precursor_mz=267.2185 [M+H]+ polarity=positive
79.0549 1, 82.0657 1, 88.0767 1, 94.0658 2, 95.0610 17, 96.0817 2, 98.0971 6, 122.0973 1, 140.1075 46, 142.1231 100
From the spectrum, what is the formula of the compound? C14H26N4O. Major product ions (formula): 142.1231 C8H16NO+, 140.1075 C8H14NO+, 98.0971 C6H12N+, 95.0610 C5H7N2+. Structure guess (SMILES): CN(Cc1nccn1C)CC1CCN(CCO)CC1. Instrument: Bruker timsTOF Pro 2. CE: 40 eV. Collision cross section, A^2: 157.9.
